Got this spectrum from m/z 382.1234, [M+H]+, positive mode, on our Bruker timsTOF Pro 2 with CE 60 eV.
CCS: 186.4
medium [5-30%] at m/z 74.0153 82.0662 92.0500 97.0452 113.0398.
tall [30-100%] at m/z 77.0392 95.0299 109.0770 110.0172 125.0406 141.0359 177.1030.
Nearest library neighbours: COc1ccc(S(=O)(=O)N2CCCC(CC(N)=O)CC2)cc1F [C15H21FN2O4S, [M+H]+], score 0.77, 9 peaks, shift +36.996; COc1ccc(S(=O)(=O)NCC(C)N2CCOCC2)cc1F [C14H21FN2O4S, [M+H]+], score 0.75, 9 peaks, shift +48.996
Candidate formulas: C17H20FN3O4S (+0.7 ppm), C20H17ClFN5 (+1.2 ppm), C12H18ClF6N5 (+1.7 ppm); 126 CHNOPSFCl formulas within 10 ppm
Top-ranked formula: C17H20FN3O4S
Best-matching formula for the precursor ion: C17H21FN3O4S+
Which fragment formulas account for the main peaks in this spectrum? 125.0406 C7H6FO+, 95.0299 C6H4F+, 82.0662 C5H8N+
What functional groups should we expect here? methoxy, sulfonamide, benzene ring, aryl fluoride
Structure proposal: COc1ccc(S(=O)(=O)NC2(c3noc(C4CC4)n3)CCCC2)cc1F
Name: N-[1-(5-cyclopropyl-1,2,4-oxadiazol-3-yl)cyclopentyl]-3-fluoro-4-methoxybenzene-1-sulfonamide
